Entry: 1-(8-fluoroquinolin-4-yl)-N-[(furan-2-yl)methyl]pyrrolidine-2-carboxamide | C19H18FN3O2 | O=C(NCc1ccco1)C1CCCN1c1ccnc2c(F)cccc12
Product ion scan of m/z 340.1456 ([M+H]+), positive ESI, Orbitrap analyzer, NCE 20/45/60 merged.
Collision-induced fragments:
81.0333 (110, C5H5O+), 130.0649 (45, C9H8N+), 147.0478 (55, C9H6FN+), 157.0758 (287, C10H9N2+), 161.0634 (480), 174.0715 (42, C11H9FN+), 175.0665 (32, C10H8FN2+), 187.0664 (648, C11H8FN2+), 188.0743 (270, C11H9FN2+), 189.0948 (58), 215.0981 (112, C13H12FN2+), 216.1059 (72, C13H13FN2+), 233.1084 (33), 260.1193 (49, C14H15FN3O+), 272.1195 (38, C15H15FN3O+), 340.1455 (999, C19H19FN3O2+)
